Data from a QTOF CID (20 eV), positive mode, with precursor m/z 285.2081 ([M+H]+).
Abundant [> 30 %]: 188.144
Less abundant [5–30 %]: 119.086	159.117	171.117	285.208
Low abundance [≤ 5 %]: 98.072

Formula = C17H24N4
Smiles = CCn1ncnc1CN1CCCC1c1cc(C)ccc1C
Name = 5-{[2-(2,5-dimethylphenyl)pyrrolidin-1-yl]methyl}-1-ethyl-1H-1,2,4-triazole
